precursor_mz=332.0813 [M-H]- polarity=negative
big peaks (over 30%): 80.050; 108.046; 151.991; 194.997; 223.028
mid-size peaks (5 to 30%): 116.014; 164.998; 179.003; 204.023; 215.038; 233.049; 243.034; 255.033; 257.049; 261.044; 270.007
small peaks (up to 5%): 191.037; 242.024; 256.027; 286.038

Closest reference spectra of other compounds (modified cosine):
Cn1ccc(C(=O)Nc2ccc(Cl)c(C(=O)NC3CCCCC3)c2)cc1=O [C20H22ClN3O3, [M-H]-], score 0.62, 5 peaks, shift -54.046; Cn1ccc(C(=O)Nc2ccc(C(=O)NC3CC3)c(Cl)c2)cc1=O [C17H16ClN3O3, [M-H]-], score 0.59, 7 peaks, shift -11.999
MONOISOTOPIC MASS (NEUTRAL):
333.0880
Neutral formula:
C16H16ClN3O3
Fragmentation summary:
223.028 C10H8ClN2O2-; 194.997 C8H4ClN2O2-; 151.991 C7H3ClNO-; 108.046 C6H6NO-; 80.050 C5H6N-
Compound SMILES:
CCNC(=O)c1cc(Cl)ccc1NC(=O)c1ccn(C)c(=O)c1
Instrument:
Bruker timsTOF Pro 2
Collision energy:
40 eV
CCS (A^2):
177.8
